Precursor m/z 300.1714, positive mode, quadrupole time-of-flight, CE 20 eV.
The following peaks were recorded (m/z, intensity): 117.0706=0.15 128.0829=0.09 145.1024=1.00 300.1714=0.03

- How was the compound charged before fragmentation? [M+H]+
- So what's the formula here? C17H21N3O2
- Functional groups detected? amide; benzene ring
- In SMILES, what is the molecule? CCc1nnc(CNC(=O)C2(c3ccccc3C)CCC2)o1
- Name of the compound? N-[(5-ethyl-1,3,4-oxadiazol-2-yl)methyl]-1-(2-methylphenyl)cyclobutane-1-carboxamide
